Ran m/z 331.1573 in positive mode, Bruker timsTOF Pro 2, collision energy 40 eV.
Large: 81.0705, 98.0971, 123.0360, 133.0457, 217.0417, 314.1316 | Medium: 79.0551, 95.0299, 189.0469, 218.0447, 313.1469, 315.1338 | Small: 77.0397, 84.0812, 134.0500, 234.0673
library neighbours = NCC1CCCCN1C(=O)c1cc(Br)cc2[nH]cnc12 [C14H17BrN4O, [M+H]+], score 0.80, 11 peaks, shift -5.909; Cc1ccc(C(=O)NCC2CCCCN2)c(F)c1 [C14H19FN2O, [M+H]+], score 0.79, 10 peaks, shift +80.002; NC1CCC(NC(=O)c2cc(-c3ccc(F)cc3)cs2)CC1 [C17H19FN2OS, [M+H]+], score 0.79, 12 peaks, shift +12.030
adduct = [M+H]+
neutral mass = 330.1492
candidate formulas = C9H26N6O3S2 (-2.3 ppm), C17H19FN4O2 (+2.5 ppm), C14H20F6N2 (-9.2 ppm), C16H27ClN2OS (-9.8 ppm); 52 CHNOPSFCl formulas within 10 ppm
formula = C17H19FN4O2
fragments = 314.1316 C17H17FN3O2+, 217.0417 C11H6FN2O2+, 189.0469 C10H6FN2O+, 98.0971 C6H12N+, 81.0705 C6H9+
diagnostic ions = 84.0812 = tetrahydropyridinium (piperidine type)
smiles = NCC1CCCCN1C(=O)c1ccc(=O)n(-c2ccc(F)cc2)n1
